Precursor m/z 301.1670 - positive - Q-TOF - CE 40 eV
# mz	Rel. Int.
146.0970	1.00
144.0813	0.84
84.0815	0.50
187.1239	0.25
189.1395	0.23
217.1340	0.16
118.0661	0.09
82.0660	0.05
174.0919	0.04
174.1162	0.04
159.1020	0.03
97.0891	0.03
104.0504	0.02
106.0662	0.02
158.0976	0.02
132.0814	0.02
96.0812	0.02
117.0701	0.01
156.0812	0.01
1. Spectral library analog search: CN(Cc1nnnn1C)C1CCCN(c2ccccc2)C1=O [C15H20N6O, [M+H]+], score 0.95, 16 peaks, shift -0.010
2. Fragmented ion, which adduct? [M+H]+
3. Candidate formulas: C16H20N4O2 (+3.7 ppm), C16H28OS2 (+5.2 ppm), C11H21ClN8 (+6.5 ppm); 25 CHNOPSFCl formulas within 10 ppm
4. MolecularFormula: C16H20N4O2
5. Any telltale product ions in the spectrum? 84.0815 = tetrahydropyridinium (piperidine type)
6. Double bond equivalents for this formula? 9
7. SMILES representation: C1CCC(N(C)Cc2nnc(C)o2)C(=O)N1c1ccccc1
